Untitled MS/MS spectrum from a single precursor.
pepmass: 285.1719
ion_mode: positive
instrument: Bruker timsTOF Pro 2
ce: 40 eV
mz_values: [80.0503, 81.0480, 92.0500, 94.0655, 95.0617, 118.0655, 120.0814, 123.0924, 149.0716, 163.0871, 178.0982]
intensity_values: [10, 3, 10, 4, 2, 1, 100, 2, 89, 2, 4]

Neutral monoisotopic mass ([M+H]+): 285.1719 - 1.0073 = 284.1646 Da
Accurate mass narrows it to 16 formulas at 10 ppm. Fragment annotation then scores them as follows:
C13H21FN4O2 -0.8 ppm, 94%
C14H25N2O2P -2.6 ppm, 96%
C16H20N4O +3.2 ppm, 93%
C13H24N4OS -8.7 ppm, 93%
Tie-break: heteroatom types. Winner C16H20N4O (+3.2 ppm, RDBE 9); runner-up C14H25N2O2P needs more element kinds.
Working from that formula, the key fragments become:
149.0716 C8H9N2O+, loss of C8H12N2
120.0814 C8H10N+, loss of C8H11N3O
94.0655 C6H8N+, loss of C10H13N3O
92.0500 C6H6N+, loss of C10H15N3O
80.0503 C5H6N+, loss of C11H15N3O
Likely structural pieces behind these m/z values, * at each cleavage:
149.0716 *C(=O)c1cc(C2CC2)n(C)n1
120.0814 *CCc1ncccc1C
94.0655 *c1ncccc1C
92.0500 *c1ncccc1C
The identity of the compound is Cc1cccnc1CCNC(=O)c1cc(C2CC2)n(C)n1, formula C16H20N4O.
